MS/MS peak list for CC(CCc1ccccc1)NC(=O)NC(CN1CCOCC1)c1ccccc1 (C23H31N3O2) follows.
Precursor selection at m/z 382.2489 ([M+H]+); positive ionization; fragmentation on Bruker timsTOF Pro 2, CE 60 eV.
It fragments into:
# major (30-100%)
91.0544 [C7H7+] 103.0545 [C8H7+] 105.0702 [C8H9+] 120.0813 [C8H10N+] 190.1234 [C12H16NO+]
# moderate (5-30%)
77.0387 [C6H5+] 93.0701 [C7H9+] 115.0548 [C9H7+] 117.0577 [C8H7N+] 117.0703 [C9H9+] 118.0664 [C8H8N+] 128.0595 129.0702 [C10H9+] 130.0666 [C9H8N+] 144.0815 [C10H10N+] 145.0886 [C10H11N+] 146.0970 [C10H12N+]
